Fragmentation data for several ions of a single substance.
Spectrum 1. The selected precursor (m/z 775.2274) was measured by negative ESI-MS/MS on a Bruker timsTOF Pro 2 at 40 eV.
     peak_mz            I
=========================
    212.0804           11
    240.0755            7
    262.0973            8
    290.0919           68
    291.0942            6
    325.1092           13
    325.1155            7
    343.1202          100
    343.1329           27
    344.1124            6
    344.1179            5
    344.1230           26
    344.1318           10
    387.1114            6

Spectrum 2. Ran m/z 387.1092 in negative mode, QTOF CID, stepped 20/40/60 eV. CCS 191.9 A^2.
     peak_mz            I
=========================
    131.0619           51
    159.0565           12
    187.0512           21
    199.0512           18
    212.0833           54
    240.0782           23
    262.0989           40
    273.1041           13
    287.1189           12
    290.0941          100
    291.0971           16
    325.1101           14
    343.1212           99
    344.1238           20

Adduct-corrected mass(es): 388.1173 from 775.2274 as [2M-H]-; 388.1165 from 387.1092 as [M-H]-.
Which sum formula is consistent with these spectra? C21H16N4O4
Annotate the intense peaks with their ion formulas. from the [2M-H]- precursor, 343.1202 C20H15N4O2-, 325.1092 C20H13N4O-, 290.0919 C17H12N3O2-, 262.0973 C16H12N3O-
Annotation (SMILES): Cc1cccc2c1N1C(=O)CCC1(C(=O)O)n1nc(-c3ccccc3)c(=O)nc1-2
